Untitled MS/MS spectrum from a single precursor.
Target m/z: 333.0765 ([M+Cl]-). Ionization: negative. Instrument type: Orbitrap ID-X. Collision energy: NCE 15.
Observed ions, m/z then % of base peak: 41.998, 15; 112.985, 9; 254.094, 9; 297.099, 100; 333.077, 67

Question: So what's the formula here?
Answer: C15H14N4O3
Question: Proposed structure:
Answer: NC(=O)c1cccc(C(=O)NC(C(N)=O)c2ccccc2)n1
